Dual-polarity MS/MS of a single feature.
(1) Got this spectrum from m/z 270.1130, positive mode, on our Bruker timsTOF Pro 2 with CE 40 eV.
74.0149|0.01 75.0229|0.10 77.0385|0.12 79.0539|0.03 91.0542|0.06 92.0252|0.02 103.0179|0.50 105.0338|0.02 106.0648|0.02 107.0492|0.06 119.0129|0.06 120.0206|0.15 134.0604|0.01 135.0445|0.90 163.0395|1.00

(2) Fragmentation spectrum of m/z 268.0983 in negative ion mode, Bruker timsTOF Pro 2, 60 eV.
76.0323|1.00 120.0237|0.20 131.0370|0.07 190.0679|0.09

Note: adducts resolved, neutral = 269.1057 from 270.1130 as [M+H]+, 269.1056 from 268.0983 as [M-H]-.
FORMULA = C16H15NO3
FRAGMENTS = from the [M+H]+ precursor, 163.0395 C9H7O3+, 135.0445 C8H7O2+, 120.0206 C7H4O2+, 103.0179 C7H3O+, 77.0385 C6H5+
SMILES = COC(=O)c1ccc(C(=O)Nc2ccccc2C)cc1
NAME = methyl 4-[(2-methylphenyl)carbamoyl]benzoate
